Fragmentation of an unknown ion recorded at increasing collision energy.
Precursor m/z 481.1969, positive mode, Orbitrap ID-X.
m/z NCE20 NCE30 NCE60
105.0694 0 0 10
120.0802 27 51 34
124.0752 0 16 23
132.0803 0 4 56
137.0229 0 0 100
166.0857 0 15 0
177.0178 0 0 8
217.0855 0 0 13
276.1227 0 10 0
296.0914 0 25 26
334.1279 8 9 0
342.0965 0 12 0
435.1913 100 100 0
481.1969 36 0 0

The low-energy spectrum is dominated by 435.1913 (C25H27N2O5+), the high-energy spectrum by 137.0229 (C7H5O3+).
1. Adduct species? [M+H]+
2. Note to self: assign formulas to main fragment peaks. 435.1913 C25H27N2O5+, 342.0965 C18H16NO6+, 296.0914 C17H14NO4+, 276.1227 C15H18NO4+, 217.0855 C13H13O3+, 166.0857 C9H12NO2+, 137.0229 C7H5O3+, 132.0803 C9H10N+
3. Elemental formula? C26H28N2O7
4. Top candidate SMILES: CC(=O)N1CCC2(CC1)CC(=O)c1ccc(OCC(=O)NC(Cc3ccccc3)C(=O)O)cc1O2
